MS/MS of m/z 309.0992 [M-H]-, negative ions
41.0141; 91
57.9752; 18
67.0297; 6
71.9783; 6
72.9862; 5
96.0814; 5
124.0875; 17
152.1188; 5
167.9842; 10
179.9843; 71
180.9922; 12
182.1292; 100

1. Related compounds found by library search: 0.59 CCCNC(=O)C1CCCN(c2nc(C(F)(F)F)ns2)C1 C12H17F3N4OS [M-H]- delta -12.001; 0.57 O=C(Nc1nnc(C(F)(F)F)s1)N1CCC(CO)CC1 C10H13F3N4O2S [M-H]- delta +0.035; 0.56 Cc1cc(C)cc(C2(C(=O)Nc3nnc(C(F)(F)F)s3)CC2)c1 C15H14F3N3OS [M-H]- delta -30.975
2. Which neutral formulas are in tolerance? C14H16F2N4S (+0.3 ppm), C16H22O2S2 (+1.1 ppm), C11H15ClN8O (+2.4 ppm), C11H17F3N4OS (-3.4 ppm), C15H18O7 (+3.9 ppm); 24 CHNOPSFCl formulas within 5 ppm
3. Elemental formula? C11H17F3N4OS
4. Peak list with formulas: 179.9843 C4HF3N3S-; 167.9842 C3HF3N3S-; 96.0814 C6H10N-
5. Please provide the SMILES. CC1(C)CN(CCNc2nc(C(F)(F)F)ns2)CCO1
6. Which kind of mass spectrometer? Orbitrap ID-X
7. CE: NCE 60
